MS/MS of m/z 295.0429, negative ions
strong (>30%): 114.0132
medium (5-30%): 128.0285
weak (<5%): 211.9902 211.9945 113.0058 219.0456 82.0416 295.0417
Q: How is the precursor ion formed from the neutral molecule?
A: [M-H]-
Q: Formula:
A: C12H13ClN4OS
Q: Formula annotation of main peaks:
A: 211.9945 C9H7ClNOS-, 128.0285 C4H6N3S-, 114.0132 C3H4N3S-
Q: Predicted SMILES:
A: Cn1cnnc1SCC(=O)NCc1ccc(Cl)cc1
Q: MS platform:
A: Bruker timsTOF Pro 2
Q: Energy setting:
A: 20 eV
Q: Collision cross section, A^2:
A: 165.2
